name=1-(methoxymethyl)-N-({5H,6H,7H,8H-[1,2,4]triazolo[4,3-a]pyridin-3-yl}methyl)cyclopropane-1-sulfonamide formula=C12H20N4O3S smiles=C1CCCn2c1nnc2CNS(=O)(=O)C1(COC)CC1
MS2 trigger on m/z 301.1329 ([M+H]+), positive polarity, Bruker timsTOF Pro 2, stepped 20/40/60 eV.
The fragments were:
mz = [82.066,124.087,136.088,151.099,176.114,269.107,301.134]
intensity = [2,7,43,9,4,15,100]
annotation = ["","C6H10N3+","C7H10N3+","C7H11N4+","","C11H17N4O2S+","C12H21N4O3S+"]
